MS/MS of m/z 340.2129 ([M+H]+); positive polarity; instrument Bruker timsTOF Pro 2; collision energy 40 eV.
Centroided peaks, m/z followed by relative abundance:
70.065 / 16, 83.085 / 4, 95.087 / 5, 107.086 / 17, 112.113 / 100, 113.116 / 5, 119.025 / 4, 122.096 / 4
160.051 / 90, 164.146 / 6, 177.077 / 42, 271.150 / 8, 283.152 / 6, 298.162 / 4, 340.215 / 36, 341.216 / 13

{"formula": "C19H25N5O", "smiles": "Cc1nnc2ccc(C(=O)NC3C4CCCC3CN(C3CC3)C4)cn12", "name": "N-{3-cyclopropyl-3-azabicyclo[3.3.1]nonan-9-yl}-3-methyl-[1,2,4]triazolo[4,3-a]pyridine-6-carboxamide"}
